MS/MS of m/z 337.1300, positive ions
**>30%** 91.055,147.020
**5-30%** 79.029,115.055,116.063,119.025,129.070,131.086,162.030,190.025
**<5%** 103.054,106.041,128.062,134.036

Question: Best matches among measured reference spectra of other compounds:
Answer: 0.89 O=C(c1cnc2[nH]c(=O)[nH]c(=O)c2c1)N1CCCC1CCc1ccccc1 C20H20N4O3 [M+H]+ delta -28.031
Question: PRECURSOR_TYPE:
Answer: [M+H]+
Question: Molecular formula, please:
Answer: C18H16N4O3
Question: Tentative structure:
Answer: O=C(c1cnc2[nH]c(=O)[nH]c(=O)c2c1)N1CCCC1c1ccccc1
Question: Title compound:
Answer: 6-(2-phenylpyrrolidine-1-carbonyl)-1H,2H,3H,4H-pyrido[2,3-d]pyrimidine-2,4-dione
Question: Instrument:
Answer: Bruker timsTOF Pro 2
Question: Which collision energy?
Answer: 60 eV
Question: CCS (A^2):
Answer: 175.8
